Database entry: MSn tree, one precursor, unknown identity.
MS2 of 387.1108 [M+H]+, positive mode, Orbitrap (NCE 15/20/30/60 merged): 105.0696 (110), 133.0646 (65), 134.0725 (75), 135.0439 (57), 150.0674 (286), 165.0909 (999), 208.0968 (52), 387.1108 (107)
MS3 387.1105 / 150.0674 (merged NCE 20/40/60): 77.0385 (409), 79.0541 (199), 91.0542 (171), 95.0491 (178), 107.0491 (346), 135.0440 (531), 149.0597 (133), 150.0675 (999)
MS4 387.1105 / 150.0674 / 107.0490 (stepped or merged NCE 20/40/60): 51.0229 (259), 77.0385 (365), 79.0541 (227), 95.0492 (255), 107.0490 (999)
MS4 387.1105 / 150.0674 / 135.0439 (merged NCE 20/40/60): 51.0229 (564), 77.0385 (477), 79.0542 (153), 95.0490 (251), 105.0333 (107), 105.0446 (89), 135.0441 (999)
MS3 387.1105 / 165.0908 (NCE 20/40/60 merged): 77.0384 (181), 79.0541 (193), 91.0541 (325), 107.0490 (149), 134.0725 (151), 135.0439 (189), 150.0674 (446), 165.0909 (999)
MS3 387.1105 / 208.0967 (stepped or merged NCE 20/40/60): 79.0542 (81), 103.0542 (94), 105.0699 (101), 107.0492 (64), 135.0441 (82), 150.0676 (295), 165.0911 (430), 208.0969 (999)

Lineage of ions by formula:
C20H20ClN2O4+, minus C10H7ClN2O2 gives C10H13O2+
C20H20ClN2O4+, minus C9H6ClNO gives C11H14NO3+
What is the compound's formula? C20H19ClN2O4. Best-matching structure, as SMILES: c1c(CCNC(=O)c2cc(-c3ccccc3Cl)on2)ccc(OC)c1OC. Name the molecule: 5-(2-chlorophenyl)-N-[2-(3,4-dimethoxyphenyl)ethyl]-1,2-oxazole-3-carboxamide.
